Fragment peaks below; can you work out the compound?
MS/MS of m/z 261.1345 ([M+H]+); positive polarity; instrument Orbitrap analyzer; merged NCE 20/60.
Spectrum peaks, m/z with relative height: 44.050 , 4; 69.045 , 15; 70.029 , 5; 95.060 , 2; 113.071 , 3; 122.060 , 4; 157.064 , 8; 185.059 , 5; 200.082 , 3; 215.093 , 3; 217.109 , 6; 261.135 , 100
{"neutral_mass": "260.1273", "precursor_ion": "C13H17N4O2+", "fragments": "217.109 C11H13N4O+, 200.082 C11H10N3O+, 157.064 C9H7N3+, 122.060 C7H8NO+, 44.050 C2H6N+", "formula": "C13H16N4O2", "rdbe": "8", "class": "Benzene and substituted derivatives / Aniline and substituted anilines", "groups": "alcohol, methoxy, aniline nitrogen, benzene ring, pyrimidine", "smiles": "COc1ccc(Nc2nccc(NCCO)n2)cc1", "name": "Cardiogenol C"}
